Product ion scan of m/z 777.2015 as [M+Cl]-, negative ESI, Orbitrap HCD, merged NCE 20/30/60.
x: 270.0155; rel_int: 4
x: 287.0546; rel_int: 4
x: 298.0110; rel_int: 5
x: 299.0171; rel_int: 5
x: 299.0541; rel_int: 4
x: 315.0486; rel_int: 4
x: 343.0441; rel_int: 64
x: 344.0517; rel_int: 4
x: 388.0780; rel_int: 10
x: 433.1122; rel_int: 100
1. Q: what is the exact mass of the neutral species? 742.2320
2. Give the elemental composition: C33H42O19
3. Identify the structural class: Flavonoid glycosides
4. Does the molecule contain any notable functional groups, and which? phenol, alcohol, glycoside, benzene ring
5. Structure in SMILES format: CC1OC(OCC2OC(Oc3c(-c4ccc(OCCO)c(OCCO)c4)oc4cc(OCCO)cc(O)c4c3=O)C(O)C(O)C2O)C(O)C(O)C1O
6. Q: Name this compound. Troxerutin
